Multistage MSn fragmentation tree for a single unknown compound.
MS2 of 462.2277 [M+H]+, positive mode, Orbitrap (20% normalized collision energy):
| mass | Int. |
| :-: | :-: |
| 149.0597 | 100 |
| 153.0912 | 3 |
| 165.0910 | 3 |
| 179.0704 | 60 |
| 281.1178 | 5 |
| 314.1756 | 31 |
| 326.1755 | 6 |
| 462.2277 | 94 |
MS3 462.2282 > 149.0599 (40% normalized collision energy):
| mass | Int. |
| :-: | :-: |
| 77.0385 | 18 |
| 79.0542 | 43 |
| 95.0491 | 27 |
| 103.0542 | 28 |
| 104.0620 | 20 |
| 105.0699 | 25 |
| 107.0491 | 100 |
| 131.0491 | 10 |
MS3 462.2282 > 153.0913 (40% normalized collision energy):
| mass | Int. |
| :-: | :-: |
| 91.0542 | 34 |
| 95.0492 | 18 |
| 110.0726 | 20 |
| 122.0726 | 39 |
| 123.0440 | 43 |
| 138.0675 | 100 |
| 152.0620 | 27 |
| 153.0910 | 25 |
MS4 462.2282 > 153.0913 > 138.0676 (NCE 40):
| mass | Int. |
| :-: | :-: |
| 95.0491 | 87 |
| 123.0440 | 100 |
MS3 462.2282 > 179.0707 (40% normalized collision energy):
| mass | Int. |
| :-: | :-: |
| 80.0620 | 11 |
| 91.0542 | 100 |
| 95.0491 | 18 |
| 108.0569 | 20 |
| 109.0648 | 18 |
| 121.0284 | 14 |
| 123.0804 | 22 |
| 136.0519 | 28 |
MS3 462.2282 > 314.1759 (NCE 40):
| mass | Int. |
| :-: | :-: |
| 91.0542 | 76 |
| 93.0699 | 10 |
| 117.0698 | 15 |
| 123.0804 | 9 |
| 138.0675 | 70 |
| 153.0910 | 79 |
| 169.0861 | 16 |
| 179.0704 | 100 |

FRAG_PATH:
C28H32NO5+ -(C19H23NO3)-> C9H9O2+
C28H32NO5+ -(C19H19NO3)-> C9H13O2+ -(CH3)-> C8H10O2+
C28H32NO5+ -(C18H21NO2)-> C10H11O3+
C28H32NO5+ -(C9H8O2)-> C19H24NO3+
Question: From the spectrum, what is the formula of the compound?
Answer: C28H31NO5
Question: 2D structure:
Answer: COc1cc(C(=O)N(CCCc2ccccc2)Cc2ccc(CC(=O)O)cc2)cc(OC)c1C
